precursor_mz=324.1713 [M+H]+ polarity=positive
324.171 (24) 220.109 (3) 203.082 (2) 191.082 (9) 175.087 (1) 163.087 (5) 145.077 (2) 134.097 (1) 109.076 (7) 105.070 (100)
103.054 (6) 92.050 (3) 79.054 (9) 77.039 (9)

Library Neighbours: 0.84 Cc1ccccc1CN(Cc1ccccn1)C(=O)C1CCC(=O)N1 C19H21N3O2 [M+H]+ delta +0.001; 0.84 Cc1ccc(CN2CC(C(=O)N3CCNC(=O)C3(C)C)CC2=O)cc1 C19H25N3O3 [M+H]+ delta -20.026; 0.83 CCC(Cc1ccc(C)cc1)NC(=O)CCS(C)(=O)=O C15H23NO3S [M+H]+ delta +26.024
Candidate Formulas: C19H21N3O2 (+2.0 ppm), C13H23F2N3O4 (-5.1 ppm), C12H26FN5S2 (+8.2 ppm), C13H26ClN3O4 (+8.8 ppm), C17H20F3N3 (+9.6 ppm); 28 CHNOPSFCl formulas within 10 ppm
Formula: C19H21N3O2
Fragments: 191.082 C10H11N2O2+; 163.087 C9H11N2O+; 109.076 C6H9N2+; 105.070 C8H9+; 103.054 C8H7+; 92.050 C6H6N+; 79.054 C6H7+; 77.039 C6H5+
Groups: amide, lactam, benzene ring, pyridine
Smiles: Cc1ccc(CN2CC(C(=O)Nc3ncccc3C)CC2=O)cc1
Instrument: Bruker timsTOF Pro 2
Collision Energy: stepped 20/40/60 eV
Ccs: 171.0
